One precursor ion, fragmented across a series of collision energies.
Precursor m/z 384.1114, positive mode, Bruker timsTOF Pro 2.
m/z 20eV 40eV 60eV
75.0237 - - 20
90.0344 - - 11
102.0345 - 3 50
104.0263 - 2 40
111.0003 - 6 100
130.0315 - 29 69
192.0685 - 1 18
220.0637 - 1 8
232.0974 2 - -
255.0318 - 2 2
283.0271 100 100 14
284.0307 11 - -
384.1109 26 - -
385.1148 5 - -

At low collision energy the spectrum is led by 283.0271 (C15H8ClN2O2+); at high energy, 111.0003 (C6H4Cl+) takes over.
Ionization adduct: [M+H]+
Fragment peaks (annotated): 283.0271 C15H8ClN2O2+; 192.0685 C13H8N2+; 111.0003 C6H4Cl+; 102.0345 C7H4N+; 90.0344 C6H4N+; 75.0237 C6H3+
Neutral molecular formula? C20H18ClN3O3
Which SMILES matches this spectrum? c1ccc(-c2noc(-c3ccccc3C(=O)N3CCCC(O)C3)n2)cc1Cl
